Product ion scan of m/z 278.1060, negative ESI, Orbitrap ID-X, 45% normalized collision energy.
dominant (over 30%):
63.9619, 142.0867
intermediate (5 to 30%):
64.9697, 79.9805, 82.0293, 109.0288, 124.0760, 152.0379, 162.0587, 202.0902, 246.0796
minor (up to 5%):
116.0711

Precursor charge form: [M-H]-. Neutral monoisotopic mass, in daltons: 279.1140. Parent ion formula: C11H20NO5S-. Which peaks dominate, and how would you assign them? 152.0379 C4H10NO3S-; 142.0867 C7H12NO2-; 79.9805 H2NO2S-; 64.9697 HO2S-; 63.9619 O2S-. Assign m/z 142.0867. C7H12NO2-. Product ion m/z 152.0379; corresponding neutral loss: C7H10O2. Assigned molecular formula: C11H21NO5S. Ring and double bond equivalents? 2. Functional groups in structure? carboxylic acid; methoxy; sulfonamide. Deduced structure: COCC(C)S(=O)(=O)NC1CCC(C(=O)O)CC1.
